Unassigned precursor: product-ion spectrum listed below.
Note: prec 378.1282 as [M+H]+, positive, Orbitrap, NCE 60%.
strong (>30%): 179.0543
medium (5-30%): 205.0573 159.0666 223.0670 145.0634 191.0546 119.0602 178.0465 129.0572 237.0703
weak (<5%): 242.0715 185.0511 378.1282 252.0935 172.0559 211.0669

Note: [M+H]+ assumed; M = 378.1282 - 1.0073 = 377.1209 Da.
Searched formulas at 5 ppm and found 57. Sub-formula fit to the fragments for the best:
C16H14F3N7O -0.7 ppm, 98%
C19H13F2N7 +2.3 ppm, 100%
C18H18ClF2N5 -2.5 ppm, 98%
Candidate C19H13F2N7 preferred (+2.3 ppm, RDBE 16); candidates such as C16H14F3N7O achieve the same coverage only with more heteroatom kinds.
Fragment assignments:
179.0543 C10H7F2N+, loss of C9H7N6
178.0465 C10H6F2N+, loss of C9H8N6
Observed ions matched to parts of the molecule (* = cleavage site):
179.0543 *C(F)(F)c1ccc2ncccc2c1
178.0465 *C(F)(F)c1ccc2ncccc2c1
Chemical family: Organoheterocyclic compounds / Quinolines and derivatives
Final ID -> Cn1cc(-c2ccc3nnc(C(F)(F)c4ccc5ncccc5c4)n3n2)cn1 | C19H13F2N7
